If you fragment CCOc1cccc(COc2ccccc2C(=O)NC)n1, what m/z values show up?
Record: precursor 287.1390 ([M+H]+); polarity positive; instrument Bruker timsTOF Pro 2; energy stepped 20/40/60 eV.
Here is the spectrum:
80.0500:37 81.0339:8 108.0451:13 136.0765:89 154.0658:6 210.0559:8 228.0664:39 230.1185:12 256.0973:100 287.1399:24
